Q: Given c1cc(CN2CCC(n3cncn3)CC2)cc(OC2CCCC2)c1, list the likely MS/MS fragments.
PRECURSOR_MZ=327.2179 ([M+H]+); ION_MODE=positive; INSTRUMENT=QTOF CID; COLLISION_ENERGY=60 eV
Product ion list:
strong (>30%): 77.039 [C6H5+] 107.050 [C7H7O+]
medium (5-30%): 79.055 [C6H7+]
